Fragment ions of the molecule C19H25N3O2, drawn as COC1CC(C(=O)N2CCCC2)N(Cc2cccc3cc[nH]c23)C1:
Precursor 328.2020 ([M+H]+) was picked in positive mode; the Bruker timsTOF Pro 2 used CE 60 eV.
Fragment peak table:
| m/z | Abundance |
| ----- | ----- |
| 68.051 | 2 |
| 77.039 | 6 |
| 100.077 | 6 |
| 103.055 | 11 |
| 128.050 | 3 |
| 130.066 | 100 |
